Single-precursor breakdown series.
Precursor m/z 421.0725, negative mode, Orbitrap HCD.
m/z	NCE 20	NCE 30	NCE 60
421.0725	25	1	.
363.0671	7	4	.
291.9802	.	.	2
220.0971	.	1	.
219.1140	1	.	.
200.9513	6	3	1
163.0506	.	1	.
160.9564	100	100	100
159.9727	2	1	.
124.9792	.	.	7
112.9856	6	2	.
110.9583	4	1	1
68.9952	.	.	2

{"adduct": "[M-H]-", "formula": "C20H20Cl2N2O4", "smiles": "c1c(NC(=O)COc2ccc(Cl)cc2Cl)ccc2c1OCC(C)(C)C(=O)N2C"}
